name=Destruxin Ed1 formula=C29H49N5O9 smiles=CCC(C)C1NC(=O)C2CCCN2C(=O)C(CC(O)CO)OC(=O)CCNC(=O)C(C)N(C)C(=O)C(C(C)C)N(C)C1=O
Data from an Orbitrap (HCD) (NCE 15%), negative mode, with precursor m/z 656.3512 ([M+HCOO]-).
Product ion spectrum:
strong (>30%): 610.344 [C29H48N5O9-] 424.291
weak (<5%): 478.302
